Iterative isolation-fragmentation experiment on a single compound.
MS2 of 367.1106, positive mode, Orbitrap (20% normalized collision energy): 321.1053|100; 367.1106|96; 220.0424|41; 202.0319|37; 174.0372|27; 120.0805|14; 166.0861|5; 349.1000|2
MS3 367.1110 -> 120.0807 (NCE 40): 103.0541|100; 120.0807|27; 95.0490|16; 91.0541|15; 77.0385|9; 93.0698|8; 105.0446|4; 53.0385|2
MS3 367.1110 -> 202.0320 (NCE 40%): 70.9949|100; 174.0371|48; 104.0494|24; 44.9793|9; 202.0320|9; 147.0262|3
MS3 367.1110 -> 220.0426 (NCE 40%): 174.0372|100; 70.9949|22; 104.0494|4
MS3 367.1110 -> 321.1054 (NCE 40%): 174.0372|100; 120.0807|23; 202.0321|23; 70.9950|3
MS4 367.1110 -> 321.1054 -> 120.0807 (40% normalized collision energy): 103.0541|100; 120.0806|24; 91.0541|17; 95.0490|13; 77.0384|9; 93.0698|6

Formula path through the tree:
C20H19N2O3S+ -(C12H9NO3S)-> C8H10N+
C20H19N2O3S+ -(C9H11NO2)-> C11H8NOS+
C20H19N2O3S+ -(CH2O2)-> C19H17N2OS+ -(C11H7NOS)-> C8H10N+
ADDUCT: [M+H]+
FORMULA: C20H18N2O3S
SMILES: O=C(Cc1csc(-c2ccccc2)n1)NC(Cc1ccccc1)C(=O)O
